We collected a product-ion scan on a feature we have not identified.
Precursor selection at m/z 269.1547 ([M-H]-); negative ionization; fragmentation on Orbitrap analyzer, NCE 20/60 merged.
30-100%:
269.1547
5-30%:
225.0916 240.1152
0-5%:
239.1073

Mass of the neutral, [M-H]- basis: 269.1547 + 1.0073 = 270.1620 Da
Mass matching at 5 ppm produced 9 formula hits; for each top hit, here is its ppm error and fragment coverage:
C18H22O2 0.0 ppm, 100%
C9H24FN4O2P -0.4 ppm, 100%
C8H20F2N6O2 +1.5 ppm, 100%
Equal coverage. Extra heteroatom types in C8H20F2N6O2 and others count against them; C18H22O2 stands (0.0 ppm, RDBE 8).
Explaining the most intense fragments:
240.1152 C16H16O2-, loss of C2H5
225.0916 C15H13O2-, loss of C3H8
Record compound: Tetrahydromagnolol [C18H22O2] CCCc1ccc(O)c(-c2cc(CCC)ccc2O)c1
